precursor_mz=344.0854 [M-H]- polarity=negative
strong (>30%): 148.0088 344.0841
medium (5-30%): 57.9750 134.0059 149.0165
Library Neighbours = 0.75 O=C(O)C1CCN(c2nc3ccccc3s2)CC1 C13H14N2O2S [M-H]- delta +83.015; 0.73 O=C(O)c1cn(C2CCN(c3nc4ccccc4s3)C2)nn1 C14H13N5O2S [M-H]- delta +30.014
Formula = C20H15N3OS
Fragments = 149.0165 C7H5N2S-, 148.0088 C7H4N2S-, 134.0059 C7H4NS-
Groups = benzene ring; thiazole
Smiles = c1c(C=NNc2nc3ccccc3s2)cccc1Oc1ccccc1
Instrument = Orbitrap ID-X
Collision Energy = stepped or merged NCE 20/30/60
